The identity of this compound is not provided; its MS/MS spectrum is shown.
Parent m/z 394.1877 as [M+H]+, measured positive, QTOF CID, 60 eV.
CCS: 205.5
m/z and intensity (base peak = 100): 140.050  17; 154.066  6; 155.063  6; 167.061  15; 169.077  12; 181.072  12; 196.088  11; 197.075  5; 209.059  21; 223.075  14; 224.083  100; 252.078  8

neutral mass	393.1801
precursor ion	C21H24N5O3+
formula	C21H23N5O3
smiles	c1ccc(-c2cnc3[nH]c(=O)n(C)c3c2)cc1C(=O)N1CCCC(CC(N)=O)C1
